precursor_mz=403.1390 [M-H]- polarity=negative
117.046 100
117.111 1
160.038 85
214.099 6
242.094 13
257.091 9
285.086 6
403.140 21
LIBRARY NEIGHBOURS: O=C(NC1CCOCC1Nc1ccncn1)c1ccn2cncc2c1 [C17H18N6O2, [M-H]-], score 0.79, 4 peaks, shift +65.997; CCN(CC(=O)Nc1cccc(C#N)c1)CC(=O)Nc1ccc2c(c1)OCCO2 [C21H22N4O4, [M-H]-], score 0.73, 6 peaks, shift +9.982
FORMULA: C20H19F3N4O2
FRAGMENTS: 257.091 C12H12F3N2O-; 242.094 C13H12N3O2-; 214.099 C12H12N3O-; 160.038 C7H5F3N-; 117.046 C7H5N2-
NAME: N-(2-cyanophenyl)-2-[methyl({[2-(trifluoromethyl)phenyl]carbamoyl}methyl)amino]propanamide
SMILES: CC(C(=O)Nc1ccccc1C#N)N(C)CC(=O)Nc1ccccc1C(F)(F)F
INSTRUMENT: Bruker timsTOF Pro 2
COLLISION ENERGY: 20 eV
CCS: 191.8
